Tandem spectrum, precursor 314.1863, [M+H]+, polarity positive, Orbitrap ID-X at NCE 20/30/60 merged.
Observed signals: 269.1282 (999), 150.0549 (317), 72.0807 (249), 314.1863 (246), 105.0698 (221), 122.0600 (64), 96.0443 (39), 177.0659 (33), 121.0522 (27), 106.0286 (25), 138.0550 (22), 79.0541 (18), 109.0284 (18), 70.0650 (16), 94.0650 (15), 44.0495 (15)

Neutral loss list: C2H7N (dimethylamine or ethylamine) to 269.1282. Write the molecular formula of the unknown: C18H23N3O2. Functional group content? amide, tertiary amine, benzene ring, pyridine. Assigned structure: Cc1cccc(CNC(=O)c2ccc(=O)n(CCN(C)C)c2)c1. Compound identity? 1-[2-(DIMETHYLAMINO)ETHYL]-N-[(3-METHYLPHENYL)METHYL]-6-OXO-1,6-DIHYDROPYRIDINE-3-CARBOXAMIDE.
